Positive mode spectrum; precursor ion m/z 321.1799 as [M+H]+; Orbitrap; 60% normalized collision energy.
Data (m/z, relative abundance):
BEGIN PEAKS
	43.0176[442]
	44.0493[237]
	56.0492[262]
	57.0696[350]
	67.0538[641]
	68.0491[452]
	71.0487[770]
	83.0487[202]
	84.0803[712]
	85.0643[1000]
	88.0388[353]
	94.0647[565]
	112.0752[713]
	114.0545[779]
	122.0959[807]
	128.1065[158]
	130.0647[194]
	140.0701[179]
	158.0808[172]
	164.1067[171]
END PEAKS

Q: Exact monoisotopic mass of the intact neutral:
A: 320.1736
Q: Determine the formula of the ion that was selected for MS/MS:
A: C17H25N2O4+
Q: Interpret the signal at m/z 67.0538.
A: C5H7+
Q: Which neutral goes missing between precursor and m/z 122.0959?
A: C9H13NO4
Q: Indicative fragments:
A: 57.0696 = butyl cation
Q: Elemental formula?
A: C17H24N2O4
Q: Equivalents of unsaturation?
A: 7
Q: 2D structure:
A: C1CCC(CNC(CC(=O)Nc2ccccc2CC)C(=O)O)O1
